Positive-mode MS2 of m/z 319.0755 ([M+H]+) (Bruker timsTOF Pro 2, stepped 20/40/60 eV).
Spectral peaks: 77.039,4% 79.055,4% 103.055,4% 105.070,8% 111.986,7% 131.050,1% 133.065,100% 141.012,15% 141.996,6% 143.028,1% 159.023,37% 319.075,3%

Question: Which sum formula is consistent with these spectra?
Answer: C15H14N2O4S
Question: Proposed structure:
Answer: O=C(Cc1ccc2c(c1)CCO2)NCc1nc(C(=O)O)cs1
